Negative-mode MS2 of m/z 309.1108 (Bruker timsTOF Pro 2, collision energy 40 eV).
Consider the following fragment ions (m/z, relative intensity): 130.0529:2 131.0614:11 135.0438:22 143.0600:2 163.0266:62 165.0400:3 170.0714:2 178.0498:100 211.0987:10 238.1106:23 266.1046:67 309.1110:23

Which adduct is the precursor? [M-H]-. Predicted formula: C15H14N6O2. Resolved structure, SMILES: Cn1c(=O)[nH]c(=O)c2[nH]c(CCc3nc4ccccc4[nH]3)nc21. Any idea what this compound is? 8-[2-(1H-1,3-benzodiazol-2-yl)ethyl]-3-methyl-2,3,6,7-tetrahydro-1H-purine-2,6-dione.
